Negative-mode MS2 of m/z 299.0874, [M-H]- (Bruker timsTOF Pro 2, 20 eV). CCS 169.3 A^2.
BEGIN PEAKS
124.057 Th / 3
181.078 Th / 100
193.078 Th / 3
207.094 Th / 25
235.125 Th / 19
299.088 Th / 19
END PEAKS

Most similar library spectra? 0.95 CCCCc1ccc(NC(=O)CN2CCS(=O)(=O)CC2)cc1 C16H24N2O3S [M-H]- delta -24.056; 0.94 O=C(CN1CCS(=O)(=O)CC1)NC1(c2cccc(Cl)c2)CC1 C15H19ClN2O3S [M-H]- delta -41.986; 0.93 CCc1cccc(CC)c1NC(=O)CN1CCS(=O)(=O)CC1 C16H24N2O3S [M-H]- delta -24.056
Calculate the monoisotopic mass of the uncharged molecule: 300.0944
Formula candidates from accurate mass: C13H17FN2O3S (+0.9 ppm), C13H14F2N2O4 (+8.4 ppm), C11H21ClO7 (-9.7 ppm); 50 CHNOPSFCl formulas within 10 ppm
Q: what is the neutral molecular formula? C13H17FN2O3S
Major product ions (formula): 235.125 C13H16FN2O-; 207.094 C11H12FN2O-; 181.078 C9H10FN2O-
Give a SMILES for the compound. Cc1ccc(NC(=O)CN2CCS(=O)(=O)CC2)cc1F
